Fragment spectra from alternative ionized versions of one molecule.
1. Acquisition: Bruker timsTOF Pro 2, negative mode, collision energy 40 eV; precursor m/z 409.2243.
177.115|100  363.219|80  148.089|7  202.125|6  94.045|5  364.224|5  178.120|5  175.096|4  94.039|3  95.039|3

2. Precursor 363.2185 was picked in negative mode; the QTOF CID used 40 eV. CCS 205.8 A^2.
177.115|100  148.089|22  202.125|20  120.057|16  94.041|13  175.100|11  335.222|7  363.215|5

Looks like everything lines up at 364.2261 from 409.2243 as [M+HCOO]-, 364.2258 from 363.2185 as [M-H]- neutral.
1. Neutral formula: C22H28N4O
2. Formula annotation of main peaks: from the [M-H]- precursor, 202.125 C13H16NO-; 177.115 C9H13N4-; 148.089 C8H10N3-; 120.057 C6H6N3-; 94.041 C4H4N3-
3. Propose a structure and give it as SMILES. O=C(C1CCC(c2ccccc2)CC1)N1CCC(Nc2cccnn2)CC1
